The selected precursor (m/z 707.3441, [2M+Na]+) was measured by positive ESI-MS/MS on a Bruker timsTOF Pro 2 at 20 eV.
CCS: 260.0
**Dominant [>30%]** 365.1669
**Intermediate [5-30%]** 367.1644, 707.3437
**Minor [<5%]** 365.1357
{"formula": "C20H26N2OS", "fragments": "365.1669 C20H26N2NaOS+"}
